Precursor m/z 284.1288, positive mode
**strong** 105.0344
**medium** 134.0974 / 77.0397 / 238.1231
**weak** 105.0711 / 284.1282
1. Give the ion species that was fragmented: [M+H]+
2. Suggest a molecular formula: C17H17NO3
3. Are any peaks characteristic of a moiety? 105.0344 = benzoyl, 77.0397 = phenyl
4. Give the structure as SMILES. O=C(O)CN(CCc1ccccc1)C(=O)c1ccccc1
5. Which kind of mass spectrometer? Bruker timsTOF Pro 2
6. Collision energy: 20 eV
7. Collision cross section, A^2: 162.1
